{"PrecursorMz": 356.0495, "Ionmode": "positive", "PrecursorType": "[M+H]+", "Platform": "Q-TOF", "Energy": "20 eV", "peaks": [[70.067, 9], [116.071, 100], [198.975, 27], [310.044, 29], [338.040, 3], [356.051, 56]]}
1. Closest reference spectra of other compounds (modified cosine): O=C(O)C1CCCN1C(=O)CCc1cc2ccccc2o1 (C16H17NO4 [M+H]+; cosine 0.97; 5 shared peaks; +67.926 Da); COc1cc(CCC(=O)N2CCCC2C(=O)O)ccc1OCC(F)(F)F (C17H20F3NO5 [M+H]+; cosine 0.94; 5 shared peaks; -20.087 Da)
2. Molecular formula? C15H18BrNO4
3. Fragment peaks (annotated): 310.044 C14H17BrNO2+; 198.975 C8H8BrO+; 116.071 C5H10NO2+
4. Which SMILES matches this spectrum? N1(C(=O)CCc2ccc(OC)c(Br)c2)CCCC1C(=O)O
